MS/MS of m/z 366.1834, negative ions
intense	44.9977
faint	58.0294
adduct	[M+HCOO]-
formula	C17H24FN3O2
smiles	CC(=O)N1CCC(CN(C)C(=O)NCc2ccc(F)c(C)c2)C1
instrument	Orbitrap ID-X
collision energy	60% (normalized)
